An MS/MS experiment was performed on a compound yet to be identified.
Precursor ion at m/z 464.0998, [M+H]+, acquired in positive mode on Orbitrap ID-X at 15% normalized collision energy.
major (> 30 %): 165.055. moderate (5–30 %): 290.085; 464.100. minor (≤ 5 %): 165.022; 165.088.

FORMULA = C22H22FNO5S2
SMILES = COc1ccc(C(=O)NCC(c2cccs2)S(=O)(=O)c2ccc(F)c(C)c2)c(OC)c1
